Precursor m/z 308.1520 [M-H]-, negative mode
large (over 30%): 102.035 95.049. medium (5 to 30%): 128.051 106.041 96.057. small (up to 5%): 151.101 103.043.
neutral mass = 309.1590
formula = C17H19N5O
fragments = 128.051 C9H6N-; 102.035 C7H4N-; 95.049 C6H7O-
groups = amide, nitrile, benzene ring
smiles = Cc1nnc2n1CC(NC(=O)CCc1ccc(C#N)cc1)CC2
instrument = Bruker timsTOF Pro 2
collision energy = 60 eV
ccs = 179.3
